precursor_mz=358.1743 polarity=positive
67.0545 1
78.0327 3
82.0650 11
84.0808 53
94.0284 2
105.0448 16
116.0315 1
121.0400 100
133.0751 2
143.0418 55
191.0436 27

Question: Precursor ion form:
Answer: [M+H]+
Question: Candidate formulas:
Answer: C17H22F3N3O2 (+1.7 ppm), C20H21F2N3O (+4.9 ppm), C13H29FN3O3PS (+5.3 ppm), C16H24FN3O5 (-8.3 ppm); 56 CHNOPSFCl formulas within 10 ppm
Question: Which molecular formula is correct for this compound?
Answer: C17H22F3N3O2
Question: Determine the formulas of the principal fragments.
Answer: 191.0436 C7H6F3N2O+, 143.0418 C6H5F2N2+, 121.0400 C6H5N2O+, 105.0448 C6H5N2+, 84.0808 C5H10N+
Question: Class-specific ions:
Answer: 84.0808 = tetrahydropyridinium (piperidine type)
Question: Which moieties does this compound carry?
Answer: amide; pyridine; piperidine; trifluoromethyl
Question: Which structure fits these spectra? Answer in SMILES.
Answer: CCC(C)C(=O)N1CCC(N(C(=O)C(F)(F)F)c2cccnc2)CC1
Question: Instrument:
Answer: Bruker timsTOF Pro 2
Question: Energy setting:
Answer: 60 eV
Question: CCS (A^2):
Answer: 180.7
